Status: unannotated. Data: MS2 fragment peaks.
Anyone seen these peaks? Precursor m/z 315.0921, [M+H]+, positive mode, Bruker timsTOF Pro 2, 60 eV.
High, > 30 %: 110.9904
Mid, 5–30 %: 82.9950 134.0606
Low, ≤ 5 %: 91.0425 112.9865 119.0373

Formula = C15H14N4O2S
Smiles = COc1ccc(-c2nc(CNC(=O)c3cccs3)n[nH]2)cc1
Name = N-{[5-(4-methoxyphenyl)-1H-1,2,4-triazol-3-yl]methyl}thiophene-2-carboxamide
